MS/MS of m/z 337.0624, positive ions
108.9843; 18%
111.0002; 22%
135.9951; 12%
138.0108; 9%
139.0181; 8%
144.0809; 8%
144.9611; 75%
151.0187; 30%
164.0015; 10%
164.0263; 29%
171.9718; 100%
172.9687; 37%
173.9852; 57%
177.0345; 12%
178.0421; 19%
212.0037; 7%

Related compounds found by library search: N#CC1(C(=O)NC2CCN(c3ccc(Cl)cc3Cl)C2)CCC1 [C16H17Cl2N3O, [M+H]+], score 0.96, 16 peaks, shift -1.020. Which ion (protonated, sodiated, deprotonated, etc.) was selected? [M+H]+. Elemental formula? C15H14Cl2N4O. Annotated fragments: 178.0421 C10H9ClN+; 171.9718 C7H4Cl2N+; 164.0263 C9H7ClN+; 144.9611 C6H3Cl2+; 111.0002 C6H4Cl+. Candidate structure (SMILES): O=C(NC1CCN(c2ccc(Cl)cc2Cl)C1)c1ccnnc1. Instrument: Bruker timsTOF Pro 2. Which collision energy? 60 eV. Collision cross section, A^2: 179.0.
